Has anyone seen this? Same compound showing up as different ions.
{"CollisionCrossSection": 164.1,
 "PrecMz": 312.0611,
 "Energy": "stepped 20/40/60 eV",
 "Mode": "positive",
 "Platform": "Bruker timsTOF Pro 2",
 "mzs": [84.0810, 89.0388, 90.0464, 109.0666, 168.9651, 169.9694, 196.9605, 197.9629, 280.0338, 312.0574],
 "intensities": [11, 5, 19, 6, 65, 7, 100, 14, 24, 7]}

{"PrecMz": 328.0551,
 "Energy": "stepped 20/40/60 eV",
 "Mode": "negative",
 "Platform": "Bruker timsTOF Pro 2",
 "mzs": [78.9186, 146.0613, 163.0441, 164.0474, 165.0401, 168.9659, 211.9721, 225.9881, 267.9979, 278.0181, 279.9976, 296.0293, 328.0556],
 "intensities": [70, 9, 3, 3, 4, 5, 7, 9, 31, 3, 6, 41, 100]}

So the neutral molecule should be 329.0644 from 312.0611 as [M+H-H2O]+, 329.0624 from 328.0551 as [M-H]-.
Determine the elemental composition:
C14H20BrNO3
Fragment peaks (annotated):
from the [M+H-H2O]+ precursor, 280.0338 C13H15BrNO+, 196.9605 C8H6BrO+, 168.9651 C7H6Br+, 90.0464 C7H6+, 84.0810 C5H10N+
SMILES:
COCCC(C)(O)CNC(=O)c1ccc(Br)c(C)c1
